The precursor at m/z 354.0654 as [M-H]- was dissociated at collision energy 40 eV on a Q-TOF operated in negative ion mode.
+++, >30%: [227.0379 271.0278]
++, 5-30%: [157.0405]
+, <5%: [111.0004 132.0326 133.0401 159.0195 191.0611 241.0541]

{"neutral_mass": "355.0724", "precursor_ion": "C18H13ClN3O3-", "fragments": "271.0278 C14H8ClN2O2-, 227.0379 C13H8ClN2-, 191.0611 C13H7N2-, 157.0405 C9H5N2O-, 133.0401 C7H5N2O-, 111.0004 C6H4Cl-", "formula": "C18H14ClN3O3", "rdbe": "13", "groups": "amide, benzene ring, aryl chloride", "smiles": "Cc1cc(C(=O)Nc2ccccc2NC(=O)c2ccc(Cl)cc2)on1"}
